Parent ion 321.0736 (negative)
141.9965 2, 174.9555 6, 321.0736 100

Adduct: [M-H]-
Neutral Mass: 322.0810
Candidate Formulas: C15H18N2O2S2 (-0.3 ppm), C11H14F3N4O2P (+0.7 ppm), C20H12F2O2 (+1.1 ppm), C8H21ClFN4O2PS (+4.2 ppm); 44 CHNOPSFCl formulas within 5 ppm
Formula: C15H18N2O2S2
Groups: sulfonamide, pyridine, thiophene
Smiles: O=S(=O)(NCC1(c2ccsc2)CCCC1)c1cccnc1
Instrument: Orbitrap ID-X
Collision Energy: NCE 20
